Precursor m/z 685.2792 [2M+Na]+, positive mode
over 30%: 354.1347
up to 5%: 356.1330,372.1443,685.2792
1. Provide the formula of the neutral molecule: C18H22ClN3O
2. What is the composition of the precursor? C36H44Cl2N6NaO2+
3. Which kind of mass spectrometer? Bruker timsTOF Pro 2
4. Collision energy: 20 eV
5. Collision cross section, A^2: 268.4
